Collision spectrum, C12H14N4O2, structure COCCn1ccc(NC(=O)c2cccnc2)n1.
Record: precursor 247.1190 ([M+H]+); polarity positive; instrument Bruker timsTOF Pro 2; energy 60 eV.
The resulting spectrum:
MZ	height	assignment
78.0340	1.00	C5H4N+
106.0297	0.11	C6H4NO+
171.0673	0.10	C9H7N4+
80.0492	0.07	C5H6N+
79.0294	0.05	C4H3N2+
142.0524	0.03
79.0432	0.02	C5H5N+
Collision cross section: 154.6
